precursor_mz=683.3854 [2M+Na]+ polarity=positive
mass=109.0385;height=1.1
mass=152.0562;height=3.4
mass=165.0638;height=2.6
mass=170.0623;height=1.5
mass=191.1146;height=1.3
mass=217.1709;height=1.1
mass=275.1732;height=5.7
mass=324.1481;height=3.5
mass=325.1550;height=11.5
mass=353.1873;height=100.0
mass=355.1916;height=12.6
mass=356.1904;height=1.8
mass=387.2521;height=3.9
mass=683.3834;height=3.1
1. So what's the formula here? C16H30N2O3S
2. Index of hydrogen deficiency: 3
3. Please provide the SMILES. CCS(=O)C1CCCCC1NC(=O)NCCC1CCCCO1
4. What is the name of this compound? 3-[2-(ethanesulfinyl)cyclohexyl]-1-[2-(oxan-2-yl)ethyl]urea
5. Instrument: Bruker timsTOF Pro 2
6. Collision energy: stepped 20/40/60 eV
7. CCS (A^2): 272.8
